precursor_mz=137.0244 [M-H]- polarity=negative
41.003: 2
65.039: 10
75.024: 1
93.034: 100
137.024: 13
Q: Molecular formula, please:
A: C7H6O3
Q: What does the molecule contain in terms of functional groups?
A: carboxylic acid; phenol; benzene ring
Q: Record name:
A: salicylic acid
Q: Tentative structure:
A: O=C(O)c1ccccc1O
Q: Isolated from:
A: Nicotiana tabacum, Filipendula ulmaria, Vitis vinifera and others
Q: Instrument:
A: Orbitrap ID-X, MSn scans merged into one pseudo-MS2
Q: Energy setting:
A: stepped or merged NCE 20/30/40/60
